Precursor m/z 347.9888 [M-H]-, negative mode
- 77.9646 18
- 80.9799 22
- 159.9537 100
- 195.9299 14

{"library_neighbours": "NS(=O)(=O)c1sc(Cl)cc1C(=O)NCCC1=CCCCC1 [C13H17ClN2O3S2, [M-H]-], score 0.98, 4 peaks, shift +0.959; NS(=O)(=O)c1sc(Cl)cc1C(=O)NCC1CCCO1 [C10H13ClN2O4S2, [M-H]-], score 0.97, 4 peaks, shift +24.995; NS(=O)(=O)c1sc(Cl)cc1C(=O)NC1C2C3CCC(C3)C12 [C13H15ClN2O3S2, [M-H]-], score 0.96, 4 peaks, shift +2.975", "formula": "C11H12ClN3O4S2", "smiles": "Cc1noc(C)c1CNC(=O)c1cc(Cl)sc1S(N)(=O)=O", "instrument": "Bruker timsTOF Pro 2", "collision_energy": "40 eV", "ccs": "182.0"}
